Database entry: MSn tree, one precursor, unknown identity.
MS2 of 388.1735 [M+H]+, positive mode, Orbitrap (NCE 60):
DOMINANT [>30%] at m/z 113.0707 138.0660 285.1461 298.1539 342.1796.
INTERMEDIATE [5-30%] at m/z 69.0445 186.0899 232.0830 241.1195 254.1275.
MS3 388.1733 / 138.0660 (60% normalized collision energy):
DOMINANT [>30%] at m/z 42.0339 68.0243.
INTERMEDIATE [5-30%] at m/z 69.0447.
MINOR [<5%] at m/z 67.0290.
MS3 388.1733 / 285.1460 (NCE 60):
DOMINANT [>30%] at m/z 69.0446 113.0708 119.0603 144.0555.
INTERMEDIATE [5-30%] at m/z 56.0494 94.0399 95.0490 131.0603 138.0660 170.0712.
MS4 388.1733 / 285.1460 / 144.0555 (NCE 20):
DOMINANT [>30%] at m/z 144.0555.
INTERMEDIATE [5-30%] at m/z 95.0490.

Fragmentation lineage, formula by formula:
C17H22N7O4+, minus C3H5NO3 gives C14H17N6O+
Formula	C17H21N7O4
Smiles	c1(Nc2ccc([N+](=O)[O-])cc2)nc(N2CCOCC2)nc(N2CCOCC2)n1
